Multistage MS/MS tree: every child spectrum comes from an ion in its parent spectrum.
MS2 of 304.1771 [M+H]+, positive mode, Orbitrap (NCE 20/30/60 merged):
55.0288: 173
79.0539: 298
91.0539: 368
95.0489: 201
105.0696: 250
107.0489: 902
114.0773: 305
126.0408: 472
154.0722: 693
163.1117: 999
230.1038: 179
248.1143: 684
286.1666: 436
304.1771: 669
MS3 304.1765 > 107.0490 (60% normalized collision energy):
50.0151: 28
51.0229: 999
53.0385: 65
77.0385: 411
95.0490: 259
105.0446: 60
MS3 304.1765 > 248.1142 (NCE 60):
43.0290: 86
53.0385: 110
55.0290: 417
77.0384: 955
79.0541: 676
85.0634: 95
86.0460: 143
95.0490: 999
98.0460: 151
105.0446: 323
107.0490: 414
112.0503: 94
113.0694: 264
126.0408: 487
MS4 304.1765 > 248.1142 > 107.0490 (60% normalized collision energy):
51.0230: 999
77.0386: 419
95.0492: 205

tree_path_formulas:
C15H22N5O2+ -(C8H15N5O)-> C7H7O+
C15H22N5O2+ -(C4H8)-> C11H14N5O2+ -(C4H7N5O)-> C7H7O+
Q: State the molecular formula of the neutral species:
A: C15H21N5O2
Q: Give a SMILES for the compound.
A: CCC(C)c1ccc(OCC(=O)Nc2nnn(CC)n2)cc1
